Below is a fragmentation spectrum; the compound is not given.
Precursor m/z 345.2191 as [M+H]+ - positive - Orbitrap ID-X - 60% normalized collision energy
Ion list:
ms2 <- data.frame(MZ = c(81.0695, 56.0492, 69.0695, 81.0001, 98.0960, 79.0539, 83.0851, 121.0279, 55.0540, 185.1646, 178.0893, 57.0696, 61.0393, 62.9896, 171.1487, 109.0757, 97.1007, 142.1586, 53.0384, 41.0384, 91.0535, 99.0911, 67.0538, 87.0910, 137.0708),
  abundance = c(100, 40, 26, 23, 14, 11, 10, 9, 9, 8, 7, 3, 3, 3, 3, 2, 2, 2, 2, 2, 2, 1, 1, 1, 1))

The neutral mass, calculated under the [M+H]+ assumption, is 345.2191 - 1.0073 = 344.2118 Da.
Candidate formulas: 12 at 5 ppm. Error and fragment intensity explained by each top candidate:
C18H25FN6 -1.9 ppm, 83%
C17H29FN2O4 +2.0 ppm, 85%
C20H28F4 -2.6 ppm, 59%
C13H28N8OS +3.3 ppm, 86%
C17H32N2O3S -4.5 ppm, 97%
The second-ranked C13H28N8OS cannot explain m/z 81.0001, whereas C17H32N2O3S assigns it as CH5O2S+.
The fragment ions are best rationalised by C17H32N2O3S (delta -4.5 ppm, RDBE 3).
Given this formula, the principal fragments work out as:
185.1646 C10H21N2O+, loss of C7H12O2S
98.0960 C6H12N+, loss of C11H21NO3S
83.0851 C6H11+, loss of C11H22N2O3S
81.0695 C6H9+, loss of C11H24N2O3S
81.0001 CH5O2S+, loss of C16H28N2O
79.0539 C6H7+, loss of C11H26N2O3S
69.0695 C5H9+, loss of C12H24N2O3S
56.0492 C3H6N+, loss of C14H27NO3S
55.0540 C4H7+, loss of C13H26N2O3S
Candidate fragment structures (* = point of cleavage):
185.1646 *NC(=O)NCCC1CCCCC1C
98.0960 *NC1CCCC(*)C1
81.0001 *S(C)(=O)=O
69.0695 *CCCC(*)C
It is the C17H32N2O3S compound drawn as CC1CCCCC1CCNC(=O)NC1CCCC(S(C)(=O)=O)C1.
